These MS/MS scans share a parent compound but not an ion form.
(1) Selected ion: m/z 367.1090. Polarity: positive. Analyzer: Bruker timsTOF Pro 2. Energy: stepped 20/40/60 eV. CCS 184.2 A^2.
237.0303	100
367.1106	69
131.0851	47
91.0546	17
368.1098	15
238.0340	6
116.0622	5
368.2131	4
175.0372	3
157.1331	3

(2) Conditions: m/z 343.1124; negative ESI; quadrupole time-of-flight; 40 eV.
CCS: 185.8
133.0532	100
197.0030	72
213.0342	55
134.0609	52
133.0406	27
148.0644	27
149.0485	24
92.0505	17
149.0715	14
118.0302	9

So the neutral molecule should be 344.1198 from 367.1090 as [M+Na]+; 344.1197 from 343.1124 as [M-H]-.
Proposed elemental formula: C18H20N2O3S. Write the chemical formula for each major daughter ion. from the [M+Na]+ precursor, 237.0303 C8H10N2NaO3S+, 131.0851 C10H11+, 116.0622 C9H8+, 91.0546 C7H7+. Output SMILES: CC(=O)Nc1ccc(S(=O)(=O)NC2CCc3cc(C)ccc32)cc1.
